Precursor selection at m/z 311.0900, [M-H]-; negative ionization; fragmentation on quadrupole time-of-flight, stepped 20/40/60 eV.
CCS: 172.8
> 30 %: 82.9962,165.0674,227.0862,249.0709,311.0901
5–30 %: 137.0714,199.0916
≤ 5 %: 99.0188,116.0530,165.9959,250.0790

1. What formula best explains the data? C14H20N2O2S2
2. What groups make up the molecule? amide; thioether; thiophene
3. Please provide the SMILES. CCSC1CCCC1NC(=O)CNC(=O)c1cccs1
